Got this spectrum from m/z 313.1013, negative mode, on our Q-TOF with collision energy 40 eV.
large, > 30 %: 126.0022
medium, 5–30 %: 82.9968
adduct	[M-H]-
neutral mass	314.1089
candidate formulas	C17H18N2O2S (-1.0 ppm), C8H20FN6O2PS (-1.4 ppm), C12H21F2O5P (-2.8 ppm), C11H23ClN2O4S (+6.0 ppm), C20H14N2O2 (+9.7 ppm); 52 CHNOPSFCl formulas within 10 ppm
formula	C17H18N2O2S
rdbe	10
smiles	NC(=O)c1csc(C(=O)NC2(c3ccccc3)CCCC2)c1
